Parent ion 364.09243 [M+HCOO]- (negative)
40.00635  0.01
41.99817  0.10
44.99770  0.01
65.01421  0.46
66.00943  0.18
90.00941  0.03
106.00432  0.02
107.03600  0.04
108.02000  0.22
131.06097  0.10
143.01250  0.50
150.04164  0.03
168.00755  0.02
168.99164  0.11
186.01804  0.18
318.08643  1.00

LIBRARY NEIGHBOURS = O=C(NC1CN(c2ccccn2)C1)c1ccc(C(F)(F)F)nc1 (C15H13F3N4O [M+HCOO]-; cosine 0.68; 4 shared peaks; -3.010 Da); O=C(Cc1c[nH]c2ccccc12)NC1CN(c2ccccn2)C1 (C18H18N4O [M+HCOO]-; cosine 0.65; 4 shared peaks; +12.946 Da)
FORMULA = C13H14ClN7O
FRAGMENTS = 318.08643 C13H13ClN7O-; 186.01804 C5H5ClN5O-; 168.99164 C5H2ClN4O-; 143.01250 C4H4ClN4-; 131.06097 C8H7N2-; 107.03600 C4H3N4-; 66.00943 C2N3-; 41.99817 CNO-
RDBE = 10
CLASS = Diazines / Pyrazines
SMILES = NC(=NCc1ccccc1)NC(=O)c1nc(Cl)c(N)nc1N
NAME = Benzamil
INSTRUMENT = Orbitrap ID-X, MSn scans merged into one pseudo-MS2
COLLISION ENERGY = merged NCE 15/20/40/60
